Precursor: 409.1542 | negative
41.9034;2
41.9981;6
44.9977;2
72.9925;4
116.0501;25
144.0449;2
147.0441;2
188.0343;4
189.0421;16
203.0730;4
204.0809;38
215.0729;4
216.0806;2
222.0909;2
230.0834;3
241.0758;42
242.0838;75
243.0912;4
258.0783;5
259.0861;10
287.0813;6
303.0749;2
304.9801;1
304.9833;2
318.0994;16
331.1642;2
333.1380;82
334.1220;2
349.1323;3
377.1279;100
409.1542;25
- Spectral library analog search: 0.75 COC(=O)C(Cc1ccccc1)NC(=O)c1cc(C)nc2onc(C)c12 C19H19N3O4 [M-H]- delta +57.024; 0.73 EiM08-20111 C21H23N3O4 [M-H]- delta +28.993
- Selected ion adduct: [M-H]-
- Neutral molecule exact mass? 410.1630
- Formulas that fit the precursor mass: C21H22F4N2O2 (-0.6 ppm), C15H28Cl2F4N4 (-3.0 ppm), C26H22N2O3 (-3.8 ppm), C22H26N4S2 (+3.9 ppm), C13H29F3N4O3S2 (-4.5 ppm); 75 CHNOPSFCl formulas within 5 ppm
- Suggest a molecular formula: C26H22N2O3
- What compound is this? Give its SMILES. c12ccccc1nc(-c1ccccc1)cc2C(=O)NC(Cc1ccccc1)C(=O)OC
- Which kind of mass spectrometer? Orbitrap ID-X, MSn scans merged into one pseudo-MS2
- Energy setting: stepped or merged NCE 20/30/40/60
